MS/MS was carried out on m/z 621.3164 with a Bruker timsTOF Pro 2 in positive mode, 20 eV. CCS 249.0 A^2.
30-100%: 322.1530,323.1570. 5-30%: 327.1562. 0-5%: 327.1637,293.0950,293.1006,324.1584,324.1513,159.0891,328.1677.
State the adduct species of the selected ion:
[2M+Na]+
Monoisotopic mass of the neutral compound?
299.1634
Predicted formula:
C17H21N3O2
Which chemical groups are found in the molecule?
urea; pyridine; furan
Structure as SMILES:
o1ccc2c1CCCC2NC(=O)N(C)Cc1ccc(C)cn1
